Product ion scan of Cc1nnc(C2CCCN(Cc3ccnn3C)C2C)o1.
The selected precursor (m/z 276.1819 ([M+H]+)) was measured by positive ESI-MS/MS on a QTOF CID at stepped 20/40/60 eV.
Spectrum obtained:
strong (>30%): 95.0609 [C5H7N2+]
medium (5-30%): 276.1821 [C14H22N5O+] 139.0877 [C7H11N2O+] 122.0608 [C7H8NO+]
weak (<5%): 94.0656 [C6H8N+]
